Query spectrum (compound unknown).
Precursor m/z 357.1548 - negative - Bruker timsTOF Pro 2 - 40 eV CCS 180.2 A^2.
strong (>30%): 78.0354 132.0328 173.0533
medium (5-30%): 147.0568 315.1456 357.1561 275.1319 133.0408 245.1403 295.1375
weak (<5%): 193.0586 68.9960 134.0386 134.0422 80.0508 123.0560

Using [M-H]-, the arithmetic 357.1548 + 1.0073 gives 358.1621 Da for M.
68 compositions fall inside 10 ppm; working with C16H21F3N4O2 (+1.2 ppm; RDBE 7).
Annotated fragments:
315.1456 C14H18F3N4O-, loss of ketene (C2H2O)
295.1375 C14H17F2N4O-, loss of C2H3FO
275.1319 C14H16FN4O-, loss of C2H4F2O
245.1403 C13H17N4O-, loss of C3H3F3O
173.0533 C7H7F2N2O-, loss of C9H13FN2O
147.0568 C8H7N2O-, loss of C8H13F3N2O
133.0408 C7H5N2O-, loss of C9H15F3N2O
132.0328 C7H4N2O-, loss of C9H16F3N2O
78.0354 C5H4N-, loss of C11H16F3N3O2
The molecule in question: N-[1-acetyl-6-(trifluoromethyl)piperidin-3-yl]-4-(dimethylamino)pyridine-3-carboxamide (C16H21F3N4O2), SMILES CC(=O)N1CC(NC(=O)c2cnccc2N(C)C)CCC1C(F)(F)F.
